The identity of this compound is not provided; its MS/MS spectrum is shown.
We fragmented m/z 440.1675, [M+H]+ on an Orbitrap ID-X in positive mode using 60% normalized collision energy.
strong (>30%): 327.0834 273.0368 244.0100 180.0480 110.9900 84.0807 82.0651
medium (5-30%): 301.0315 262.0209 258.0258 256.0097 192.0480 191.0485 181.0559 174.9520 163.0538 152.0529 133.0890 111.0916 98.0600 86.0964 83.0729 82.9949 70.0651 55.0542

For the [M+H]+ case the neutral comes to 440.1675 - 1.0073 = 439.1602 Da.
Q: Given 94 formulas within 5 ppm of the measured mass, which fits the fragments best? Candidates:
C18H23F2N7O2S +0.1 ppm, 98%
C12H22F5N7O5 -0.1 ppm, 88%
C20H21N7O5 -0.4 ppm, 91%
C20H29N3O4S2 +0.6 ppm, 100%
m/z 174.9520 -> C5H3O3S2+ (from C20H29N3O4S2); no match within C18H23F2N7O2S.
The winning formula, C20H29N3O4S2, shows a +0.6 ppm deviation and RDBE 8.
Which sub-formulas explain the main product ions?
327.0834 C14H19N2O3S2+, loss of C6H11NO
244.0100 C9H10NO3S2+, loss of C11H20N2O
181.0559 C9H11NOS+, loss of C11H19N2O3S
180.0480 C9H10NOS+, loss of C11H20N2O3S
110.9900 C5H3OS+, loss of C15H27N3O3S
84.0807 C5H10N+, loss of C15H20N2O4S2; tetrahydropyridinium (piperidine type)
82.0651 C5H8N+, loss of C15H22N2O4S2
Fragmentation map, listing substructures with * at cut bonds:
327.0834 *C1CCN(S(=O)(=O)c2cc(C(=O)N3CCCC3)cs2)CC1
244.0100 *S(=O)(=O)c1cc(C(=O)N2CCCC2)cs1
181.0559 *c1cc(C(=O)N2CCCC2)cs1
180.0480 *c1cc(C(=O)N2CCCC2)cs1
So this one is N-CYCLOPENTYL-1-{[4-(PYRROLIDINE-1-CARBONYL)THIOPHEN-2-YL]SULFONYL}PIPERIDINE-4-CARBOXAMIDE, C20H29N3O4S2, with SMILES O=C(NC1CCCC1)C1CCN(S(=O)(=O)c2cc(C(=O)N3CCCC3)cs2)CC1.
